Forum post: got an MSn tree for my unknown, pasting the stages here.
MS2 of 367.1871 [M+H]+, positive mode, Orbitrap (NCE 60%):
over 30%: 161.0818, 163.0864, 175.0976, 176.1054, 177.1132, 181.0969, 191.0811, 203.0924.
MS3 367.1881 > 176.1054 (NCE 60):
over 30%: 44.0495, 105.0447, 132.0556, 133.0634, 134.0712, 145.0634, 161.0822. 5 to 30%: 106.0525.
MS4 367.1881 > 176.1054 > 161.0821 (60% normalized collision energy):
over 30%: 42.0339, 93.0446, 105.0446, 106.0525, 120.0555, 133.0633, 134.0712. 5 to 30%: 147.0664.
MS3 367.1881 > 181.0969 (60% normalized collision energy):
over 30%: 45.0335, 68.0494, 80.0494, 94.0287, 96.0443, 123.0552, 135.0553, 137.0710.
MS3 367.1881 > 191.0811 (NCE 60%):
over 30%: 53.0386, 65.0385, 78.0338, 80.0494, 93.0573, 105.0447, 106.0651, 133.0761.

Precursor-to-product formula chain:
C19H23N6O2+ -(C10H11N2O2)-> C9H12N4+ -(CH3)-> C8H9N4+
C19H23N6O2+ -(C9H12N4)-> C10H11N2O2+
FORMULA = C19H22N6O2
SMILES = CN(C)c1nc2ccc(NC(=O)c3cncc(N4CCOCC4)c3)cc2[nH]1
NAME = N-[2-(dimethylamino)-1H-1,3-benzodiazol-5-yl]-5-(morpholin-4-yl)pyridine-3-carboxamide
